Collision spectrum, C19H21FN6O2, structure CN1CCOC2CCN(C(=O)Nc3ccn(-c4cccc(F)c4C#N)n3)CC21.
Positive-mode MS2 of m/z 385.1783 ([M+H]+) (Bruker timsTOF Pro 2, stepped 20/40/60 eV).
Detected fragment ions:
30-100%: [157.1340	229.0526]
5-30%: [84.0809	88.0757	126.0920	128.1074	183.1134	385.1789]
Collision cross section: 182.9
